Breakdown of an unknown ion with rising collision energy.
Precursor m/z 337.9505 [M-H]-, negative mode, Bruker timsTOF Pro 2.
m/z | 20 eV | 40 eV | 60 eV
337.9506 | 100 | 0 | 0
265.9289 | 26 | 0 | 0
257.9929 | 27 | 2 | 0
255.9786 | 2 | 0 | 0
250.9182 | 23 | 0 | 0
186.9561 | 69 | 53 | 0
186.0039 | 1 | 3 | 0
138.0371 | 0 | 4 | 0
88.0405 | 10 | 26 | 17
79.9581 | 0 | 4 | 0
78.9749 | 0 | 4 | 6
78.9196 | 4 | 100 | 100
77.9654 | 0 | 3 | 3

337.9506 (C10H10BrFNO4S-) dominates at low energy and 78.9196 (Br-) at high energy.
Formula: C10H11BrFNO4S
Smiles: CC(NS(=O)(=O)Cc1cc(F)ccc1Br)C(=O)O
